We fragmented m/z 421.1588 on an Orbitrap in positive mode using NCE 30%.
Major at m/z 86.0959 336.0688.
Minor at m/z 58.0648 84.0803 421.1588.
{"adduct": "[M+H]+", "neutral_mass": "420.1508", "formula": "C24H24N2O3S", "smiles": "CCc1cc2c(=O)c(-c3nc4ccccc4s3)coc2c(CN2CCCCC2)c1O", "name": "SZL P1-41"}
